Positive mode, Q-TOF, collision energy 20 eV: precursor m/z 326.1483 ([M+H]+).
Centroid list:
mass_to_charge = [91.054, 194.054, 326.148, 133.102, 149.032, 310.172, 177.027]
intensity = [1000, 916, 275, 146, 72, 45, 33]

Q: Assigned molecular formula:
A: C16H18F3N3O
Q: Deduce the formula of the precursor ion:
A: C16H19F3N3O+
Q: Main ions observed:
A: 194.054 C6H7F3N3O+, 133.102 C10H13+, 91.054 C7H7+
Q: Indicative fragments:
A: 91.054 = benzyl/tropylium
Q: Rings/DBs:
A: 8
Q: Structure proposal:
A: CC(CCc1ccccc1)NC(=O)Cn1ccc(C(F)(F)F)n1
